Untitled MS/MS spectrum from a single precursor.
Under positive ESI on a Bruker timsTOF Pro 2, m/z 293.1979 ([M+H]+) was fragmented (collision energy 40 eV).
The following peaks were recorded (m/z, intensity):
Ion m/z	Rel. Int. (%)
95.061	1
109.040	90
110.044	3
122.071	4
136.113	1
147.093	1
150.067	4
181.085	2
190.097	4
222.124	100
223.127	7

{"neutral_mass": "292.1899", "precursor_ion": "C15H25N4O2+", "fragments": "222.124 C11H16N3O2+, 190.097 C10H12N3O+, 150.067 C7H8N3O+, 122.071 C6H8N3+, 109.040 C5H5N2O+", "neutral_losses": "C4H9N (pyrrolidine) to 222.124", "formula": "C15H24N4O2", "rdbe": "6", "groups": "amide; methoxy; tertiary amine; pyrrolidine; pyrazole", "smiles": "COC1CC(CN2CCCC2)N(C(=O)c2cnn(C)c2)C1", "name": "4-[(2S,4S)-4-methoxy-2-[(pyrrolidin-1-yl)methyl]pyrrolidine-1-carbonyl]-1-methyl-1H-pyrazole"}
